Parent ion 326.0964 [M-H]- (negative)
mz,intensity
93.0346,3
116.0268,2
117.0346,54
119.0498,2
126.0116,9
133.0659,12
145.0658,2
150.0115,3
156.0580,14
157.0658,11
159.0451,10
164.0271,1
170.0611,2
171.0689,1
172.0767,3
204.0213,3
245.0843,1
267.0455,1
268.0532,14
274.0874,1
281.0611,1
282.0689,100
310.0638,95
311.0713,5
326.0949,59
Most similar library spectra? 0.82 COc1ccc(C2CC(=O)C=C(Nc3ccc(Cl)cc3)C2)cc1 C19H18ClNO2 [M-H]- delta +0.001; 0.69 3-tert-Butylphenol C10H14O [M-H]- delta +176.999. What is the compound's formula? C17H17N3O2S. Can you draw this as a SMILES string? CC1(C)Cc2c(sc3nc(-c4ccccc4)n(N)c(=O)c23)CO1. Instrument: Orbitrap ID-X, MSn scans merged into one pseudo-MS2. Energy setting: NCE 20/40/45/60 merged.
